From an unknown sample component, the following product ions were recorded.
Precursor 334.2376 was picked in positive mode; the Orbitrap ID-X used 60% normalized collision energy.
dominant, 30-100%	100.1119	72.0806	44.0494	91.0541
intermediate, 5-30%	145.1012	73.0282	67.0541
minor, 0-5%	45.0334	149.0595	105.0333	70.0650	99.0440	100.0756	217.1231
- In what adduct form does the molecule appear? [M+H]+
- Product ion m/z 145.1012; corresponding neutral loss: C9H19NO3
- MolecularFormula: C20H31NO3
- Rings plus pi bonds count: 6
- Likely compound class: Benzene and substituted derivatives
- Key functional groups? ester; tertiary amine; benzene ring
- Which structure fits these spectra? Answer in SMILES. CCN(CC)CCOCCOC(=O)C1(c2ccccc2)CCCC1
- Compound: carbetapentane
